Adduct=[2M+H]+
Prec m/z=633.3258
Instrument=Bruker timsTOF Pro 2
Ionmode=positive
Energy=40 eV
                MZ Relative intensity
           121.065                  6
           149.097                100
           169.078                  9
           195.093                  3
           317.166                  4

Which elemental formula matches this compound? C18H21FN2O2. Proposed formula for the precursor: C36H43F2N4O4+. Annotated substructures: urea; benzene ring; aryl fluoride. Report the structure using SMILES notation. CCOc1ccc(C(C)NC(=O)NCc2ccccc2F)cc1. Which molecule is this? 3-[1-(4-ethoxyphenyl)ethyl]-1-[(2-fluorophenyl)methyl]urea.
